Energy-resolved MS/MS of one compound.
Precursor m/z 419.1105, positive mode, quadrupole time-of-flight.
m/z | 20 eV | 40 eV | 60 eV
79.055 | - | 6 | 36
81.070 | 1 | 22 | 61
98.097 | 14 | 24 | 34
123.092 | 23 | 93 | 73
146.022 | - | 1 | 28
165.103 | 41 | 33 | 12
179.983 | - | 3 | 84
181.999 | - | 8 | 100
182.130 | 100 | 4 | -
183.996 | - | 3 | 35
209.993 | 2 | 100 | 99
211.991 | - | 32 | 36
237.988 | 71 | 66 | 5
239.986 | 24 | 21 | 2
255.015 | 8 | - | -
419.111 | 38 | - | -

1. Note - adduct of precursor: [M+H]+
2. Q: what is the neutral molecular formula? C17H18ClF3N4O3
3. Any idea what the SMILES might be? C1CCCC(NC(=O)Cn2cc(C(F)(F)F)cc(Cl)c2=O)(c2noc(C)n2)C1
